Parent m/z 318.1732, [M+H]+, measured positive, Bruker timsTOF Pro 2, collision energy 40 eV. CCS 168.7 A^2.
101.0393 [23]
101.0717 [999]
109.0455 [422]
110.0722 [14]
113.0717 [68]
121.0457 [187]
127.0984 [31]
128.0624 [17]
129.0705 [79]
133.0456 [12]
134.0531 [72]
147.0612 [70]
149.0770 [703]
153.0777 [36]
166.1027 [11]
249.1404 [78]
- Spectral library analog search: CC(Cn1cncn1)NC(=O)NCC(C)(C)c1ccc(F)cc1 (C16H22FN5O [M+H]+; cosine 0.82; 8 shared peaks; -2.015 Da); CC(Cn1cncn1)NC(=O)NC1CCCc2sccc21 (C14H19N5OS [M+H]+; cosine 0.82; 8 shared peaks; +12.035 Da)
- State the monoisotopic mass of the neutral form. 317.1652
- Provide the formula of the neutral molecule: C16H20FN5O
- Precursor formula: C16H21FN5O+
- Top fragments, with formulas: 249.1404 C14H18FN2O+; 149.0770 C10H10F+; 147.0612 C10H8F+; 134.0531 C9H7F+; 121.0457 C8H6F+; 113.0717 C5H9N2O+; 109.0455 C7H6F+; 101.0717 C4H9N2O+
- Structure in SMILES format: c1c(F)cccc1C1(CNC(=O)NC(C)Cn2cncn2)CC1
